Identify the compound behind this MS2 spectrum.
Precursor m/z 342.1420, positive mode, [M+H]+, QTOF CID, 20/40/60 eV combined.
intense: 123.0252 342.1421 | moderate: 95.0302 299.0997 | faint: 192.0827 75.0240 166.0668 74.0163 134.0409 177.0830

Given [M+H]+, one obtains M = 342.1420 - 1.0073 = 341.1347 Da.
Formula: C19H17F2N3O, +2.2 ppm, RDBE 12 (one of 55 candidates at 10 ppm).
What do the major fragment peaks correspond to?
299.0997 C17H13F2N2O+, loss of C2H5N
192.0827 C11H11FNO+, loss of C8H7FN2
123.0252 C7H4FO+, loss of C12H14FN3
Substructure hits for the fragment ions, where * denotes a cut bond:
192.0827 *CCN(CC*)C(=O)c1ccccc1F
123.0252 *C(=O)c1ccccc1F
Everything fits N#Cc1ccc(F)cc1CN1CCN(C(=O)c2ccccc2F)CC1, a C19H17F2N3O molecule.
